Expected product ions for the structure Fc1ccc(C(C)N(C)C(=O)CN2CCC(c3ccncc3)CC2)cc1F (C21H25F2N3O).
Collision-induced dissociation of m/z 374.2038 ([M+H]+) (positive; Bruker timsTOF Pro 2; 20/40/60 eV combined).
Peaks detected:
m/z        rel. int.  assignment
--------------------------------
70.0659    0.04       C4H8N+
101.0392   0.04
117.0578   0.08       C8H7N+
121.0454   0.03       C8H6F+
130.0656   0.14       C9H8N+
132.0812   0.12       C9H10N+
141.0516   0.18       C8H7F2+
175.1237   1.00
234.1608   0.13       C13H20N3O+
374.2050   0.46       C21H26F2N3O+
